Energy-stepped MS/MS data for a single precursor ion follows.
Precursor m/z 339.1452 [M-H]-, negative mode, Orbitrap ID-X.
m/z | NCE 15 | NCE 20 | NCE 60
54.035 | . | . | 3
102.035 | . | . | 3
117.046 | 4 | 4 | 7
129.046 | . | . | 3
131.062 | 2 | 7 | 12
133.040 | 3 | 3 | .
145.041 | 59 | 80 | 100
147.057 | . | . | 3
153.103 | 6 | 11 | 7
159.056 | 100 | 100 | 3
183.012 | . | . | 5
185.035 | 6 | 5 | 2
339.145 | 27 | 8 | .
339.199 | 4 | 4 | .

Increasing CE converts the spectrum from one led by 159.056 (C9H7N2O-) to one led by 145.041 (C8H5N2O-).
Question: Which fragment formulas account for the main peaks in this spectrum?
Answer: 159.056 C9H7N2O-; 153.103 C8H13N2O-; 145.041 C8H5N2O-; 131.062 C8H7N2-
Question: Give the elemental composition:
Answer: C18H20N4O3
Question: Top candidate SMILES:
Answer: C1(C(=O)NC2CC2)CCCN1C(=O)Cn1c(=O)cnc2ccccc21
